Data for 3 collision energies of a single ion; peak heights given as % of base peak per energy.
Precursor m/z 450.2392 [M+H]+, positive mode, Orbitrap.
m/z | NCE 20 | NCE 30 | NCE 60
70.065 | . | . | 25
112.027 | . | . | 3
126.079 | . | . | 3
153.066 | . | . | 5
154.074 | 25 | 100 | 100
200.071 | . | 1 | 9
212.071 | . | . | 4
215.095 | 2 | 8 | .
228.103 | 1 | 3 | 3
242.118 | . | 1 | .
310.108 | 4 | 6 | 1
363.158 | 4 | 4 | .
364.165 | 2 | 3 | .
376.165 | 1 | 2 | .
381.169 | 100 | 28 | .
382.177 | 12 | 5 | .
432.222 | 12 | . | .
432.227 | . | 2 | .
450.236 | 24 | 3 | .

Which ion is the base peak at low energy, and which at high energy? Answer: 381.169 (C21H23N3O4+) and 154.074 (C7H10N2O2+), respectively.
Question: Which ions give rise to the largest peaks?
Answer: 382.177 C21H24N3O4+; 381.169 C21H23N3O4+; 154.074 C7H10N2O2+; 70.065 C4H8N+
Question: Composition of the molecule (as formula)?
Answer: C26H31N3O4
Question: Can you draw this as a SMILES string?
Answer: C=CC(C)(C)C1(CC2NC(=O)C3CCCN3C2=O)C(=O)Nc2cc3c(cc21)C=CC(C)(C)O3
Question: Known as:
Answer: Asperversiamide H
Question: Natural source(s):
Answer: Aspergillus versicolor
